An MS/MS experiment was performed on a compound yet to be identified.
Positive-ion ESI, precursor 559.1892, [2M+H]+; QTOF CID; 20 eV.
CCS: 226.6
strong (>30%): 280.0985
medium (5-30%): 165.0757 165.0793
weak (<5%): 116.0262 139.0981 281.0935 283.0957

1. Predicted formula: C10H13N7OS
2. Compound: 3-(5-methyl-1,3,4-thiadiazol-2-yl)-1-({5H,6H,7H-pyrrolo[2,1-c][1,2,4]triazol-3-yl}methyl)urea
3. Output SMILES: Cc1nnc(NC(=O)NCc2nnc3n2CCC3)s1
